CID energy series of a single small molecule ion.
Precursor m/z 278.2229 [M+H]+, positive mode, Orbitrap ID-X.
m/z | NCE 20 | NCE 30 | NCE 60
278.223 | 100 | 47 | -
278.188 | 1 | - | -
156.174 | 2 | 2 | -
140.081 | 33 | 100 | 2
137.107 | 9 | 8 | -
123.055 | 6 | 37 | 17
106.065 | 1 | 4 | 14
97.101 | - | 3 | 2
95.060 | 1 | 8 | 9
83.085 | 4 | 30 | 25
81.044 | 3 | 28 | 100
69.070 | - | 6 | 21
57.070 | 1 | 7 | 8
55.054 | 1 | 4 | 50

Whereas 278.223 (C16H28N3O+) is the most intense fragment under gentle conditions, 81.044 (C4H5N2+) prevails under harsh ones.
Fragments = 140.081 C6H10N3O+, 123.055 C6H7N2O+, 106.065 C7H8N+, 83.085 C6H11+, 81.044 C4H5N2+, 69.070 C5H9+, 55.054 C4H7+
Formula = C16H27N3O
Name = 3-(1H-PYRAZOL-4-YL)-N-(3,3,5,5-TETRAMETHYLCYCLOHEXYL)PROPANAMIDE
Smiles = C1C(C)(C)CC(NC(=O)CCc2cn[nH]c2)CC1(C)C
